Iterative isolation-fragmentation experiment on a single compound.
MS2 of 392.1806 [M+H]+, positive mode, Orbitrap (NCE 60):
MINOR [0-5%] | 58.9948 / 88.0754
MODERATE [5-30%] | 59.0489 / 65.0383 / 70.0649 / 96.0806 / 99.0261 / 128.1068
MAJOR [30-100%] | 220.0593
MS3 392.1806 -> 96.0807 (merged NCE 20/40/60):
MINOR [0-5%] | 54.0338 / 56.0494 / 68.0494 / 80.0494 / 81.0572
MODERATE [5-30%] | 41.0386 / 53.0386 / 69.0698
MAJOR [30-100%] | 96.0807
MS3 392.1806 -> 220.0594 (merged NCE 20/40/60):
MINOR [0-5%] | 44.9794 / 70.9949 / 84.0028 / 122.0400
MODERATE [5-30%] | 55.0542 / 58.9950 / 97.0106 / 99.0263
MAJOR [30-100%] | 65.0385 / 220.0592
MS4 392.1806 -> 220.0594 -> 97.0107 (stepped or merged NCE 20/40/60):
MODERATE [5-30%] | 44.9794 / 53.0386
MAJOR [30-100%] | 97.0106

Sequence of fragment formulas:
C20H27FN3O2S+ -(C14H17FN2O2S)-> C6H10N+
C20H27FN3O2S+ -(C8H16N2O2)-> C12H11FNS+
Q: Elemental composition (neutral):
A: C20H26FN3O2S
Q: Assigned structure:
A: COCCN1CCC(NC(=O)C(C)(C)c2csc(-c3ccccc3F)n2)C1
